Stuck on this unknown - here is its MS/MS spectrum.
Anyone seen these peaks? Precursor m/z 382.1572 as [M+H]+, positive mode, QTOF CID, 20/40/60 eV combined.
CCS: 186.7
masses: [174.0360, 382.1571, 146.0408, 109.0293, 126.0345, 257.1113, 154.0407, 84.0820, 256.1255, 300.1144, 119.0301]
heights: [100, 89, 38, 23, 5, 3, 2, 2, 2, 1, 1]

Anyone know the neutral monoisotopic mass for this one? 381.1489. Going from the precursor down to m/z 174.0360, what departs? C11H16N2O2. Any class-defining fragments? 84.0820 = tetrahydropyridinium (piperidine type). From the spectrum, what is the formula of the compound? C21H20FN3O3. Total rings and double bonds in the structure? 13. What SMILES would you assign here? Cc1occc1C(=O)NC1CCN(C(=O)c2cc(F)cc3cccnc23)CC1. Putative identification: N-[1-(6-fluoroquinoline-8-carbonyl)piperidin-4-yl]-2-methylfuran-3-carboxamide.
